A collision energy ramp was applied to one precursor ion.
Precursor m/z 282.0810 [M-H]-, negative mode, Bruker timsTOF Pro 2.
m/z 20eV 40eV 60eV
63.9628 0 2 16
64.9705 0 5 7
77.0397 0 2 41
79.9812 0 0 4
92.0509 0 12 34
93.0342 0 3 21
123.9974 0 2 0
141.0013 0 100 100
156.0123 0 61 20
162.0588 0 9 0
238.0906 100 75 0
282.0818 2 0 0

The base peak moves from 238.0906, C12H16NO2S-, at the lowest energy to 141.0013, C6H5O2S-, at the highest.
Major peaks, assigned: 238.0906 C12H16NO2S-, 156.0123 C6H6NO2S-, 141.0013 C6H5O2S-, 93.0342 C6H5O-, 77.0397 C6H5-, 63.9628 O2S-. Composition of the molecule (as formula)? C13H17NO4S. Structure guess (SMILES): O=C(O)CC1CCCCN1S(=O)(=O)c1ccccc1. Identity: 2-[1-(benzenesulfonyl)piperidin-2-yl]acetic acid.
